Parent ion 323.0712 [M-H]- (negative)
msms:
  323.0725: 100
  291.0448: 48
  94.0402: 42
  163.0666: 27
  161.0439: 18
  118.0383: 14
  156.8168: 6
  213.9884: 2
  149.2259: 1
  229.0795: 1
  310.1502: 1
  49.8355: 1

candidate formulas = C14H14ClFN4O2 (-1.4 ppm), C7H19ClFN4O5P (+5.9 ppm), C10H7F3N10 (-6.9 ppm), C16H14F2O5 (-7.6 ppm); 86 CHNOPSFCl formulas within 10 ppm
formula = C14H14ClFN4O2
smiles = COC1CC(c2ncn[nH]2)N(C(=O)c2ccc(F)cc2Cl)C1
instrument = Bruker timsTOF Pro 2
collision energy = stepped 20/40/60 eV
ccs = 169.3
